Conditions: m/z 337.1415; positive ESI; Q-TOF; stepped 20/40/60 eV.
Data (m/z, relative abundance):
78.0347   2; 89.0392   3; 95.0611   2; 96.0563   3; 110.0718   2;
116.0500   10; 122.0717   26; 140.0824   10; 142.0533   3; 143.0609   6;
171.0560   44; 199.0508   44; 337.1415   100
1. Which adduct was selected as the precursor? [M+H]+
2. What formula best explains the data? C17H16N6O2
3. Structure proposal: C1Cc2ncnn2CC1NC(=O)c1cccc(Oc2cnccn2)c1
4. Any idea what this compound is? 3-(pyrazin-2-yloxy)-N-{5H,6H,7H,8H-[1,2,4]triazolo[1,5-a]pyridin-6-yl}benzamide
